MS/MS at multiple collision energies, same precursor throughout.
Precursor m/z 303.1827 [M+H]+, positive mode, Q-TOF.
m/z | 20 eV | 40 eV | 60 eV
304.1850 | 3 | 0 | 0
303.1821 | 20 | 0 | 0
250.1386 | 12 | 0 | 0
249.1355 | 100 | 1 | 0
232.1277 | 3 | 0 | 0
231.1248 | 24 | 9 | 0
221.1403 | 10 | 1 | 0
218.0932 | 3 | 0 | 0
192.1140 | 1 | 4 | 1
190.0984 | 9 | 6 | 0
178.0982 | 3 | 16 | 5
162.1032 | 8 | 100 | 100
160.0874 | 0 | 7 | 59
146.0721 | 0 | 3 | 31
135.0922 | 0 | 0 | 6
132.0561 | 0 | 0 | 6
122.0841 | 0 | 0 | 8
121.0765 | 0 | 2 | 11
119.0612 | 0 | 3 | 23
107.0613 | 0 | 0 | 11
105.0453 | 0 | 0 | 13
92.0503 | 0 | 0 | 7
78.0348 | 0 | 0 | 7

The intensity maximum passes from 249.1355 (C12H17N4O2+) at low energy to 162.1032 (C9H12N3+) at high energy.
{"formula": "C16H22N4O2", "smiles": "CN1CCN(c2cccc(C(=O)N(C)CC3CC3)n2)CC1=O"}
